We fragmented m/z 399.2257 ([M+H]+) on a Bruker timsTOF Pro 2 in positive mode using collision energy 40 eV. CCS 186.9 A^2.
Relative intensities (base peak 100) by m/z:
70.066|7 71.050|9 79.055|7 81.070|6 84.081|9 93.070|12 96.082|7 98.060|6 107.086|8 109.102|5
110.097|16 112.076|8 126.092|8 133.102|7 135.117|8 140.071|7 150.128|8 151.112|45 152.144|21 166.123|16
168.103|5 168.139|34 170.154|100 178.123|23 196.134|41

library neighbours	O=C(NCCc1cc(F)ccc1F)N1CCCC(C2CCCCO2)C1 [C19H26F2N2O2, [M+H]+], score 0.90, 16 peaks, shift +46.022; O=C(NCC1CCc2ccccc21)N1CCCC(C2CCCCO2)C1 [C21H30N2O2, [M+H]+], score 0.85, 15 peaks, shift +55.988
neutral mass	398.2181
candidate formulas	C21H29F3N2O2 (+0.8 ppm), C17H39N2O2PS2 (-1.6 ppm), C15H34N4O6S (-3.7 ppm), C15H32ClFN6O3 (-6.1 ppm), C17H33F2N2O4P (+9.6 ppm); 68 CHNOPSFCl formulas within 10 ppm
formula	C21H29F3N2O2
precursor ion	C21H30F3N2O2+
rdbe	7
smiles	O=C(NCC(Cc1ccccc1)C(F)(F)F)N1CCCC(C2CCCCO2)C1
